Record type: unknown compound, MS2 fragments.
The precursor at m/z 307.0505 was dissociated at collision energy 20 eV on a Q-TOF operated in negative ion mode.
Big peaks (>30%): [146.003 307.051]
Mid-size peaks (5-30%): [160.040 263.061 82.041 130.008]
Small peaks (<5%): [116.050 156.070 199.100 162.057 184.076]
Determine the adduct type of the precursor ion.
[M-H]-
Elemental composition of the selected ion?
C12H11N4O4S-
Major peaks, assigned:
263.061 C11H11N4O2S-, 160.040 C9H6NO2-, 146.003 C3H4N3O2S-
Predicted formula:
C12H12N4O4S
Q: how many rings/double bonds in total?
9
Which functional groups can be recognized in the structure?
carboxylic acid; aniline nitrogen; sulfonamide; benzene ring
Translate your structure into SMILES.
Cn1nncc1S(=O)(=O)N1CCc2cc(C(=O)O)ccc21
